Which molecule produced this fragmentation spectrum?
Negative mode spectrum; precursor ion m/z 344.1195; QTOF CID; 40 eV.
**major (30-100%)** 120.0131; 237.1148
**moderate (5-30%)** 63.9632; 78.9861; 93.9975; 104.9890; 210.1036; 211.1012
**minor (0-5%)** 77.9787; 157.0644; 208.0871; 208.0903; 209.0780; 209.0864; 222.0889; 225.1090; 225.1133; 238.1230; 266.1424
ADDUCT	[M-H]-
NEUTRAL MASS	345.1259
PRECURSOR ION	C16H18N5O2S-
FRAGMENTS	237.1148 C14H13N4-; 211.1012 C9H15N4S-; 210.1036 C13H12N3-; 120.0131 C3H6NO2S-; 78.9861 CH3O2S-
FORMULA	C16H19N5O2S
RDBE	10
GROUPS	aniline nitrogen; sulfonamide; pyridine; pyrimidine
SMILES	CS(=O)(=O)NC1CN(c2nc(-c3cccnc3)nc3c2CCC3)C1
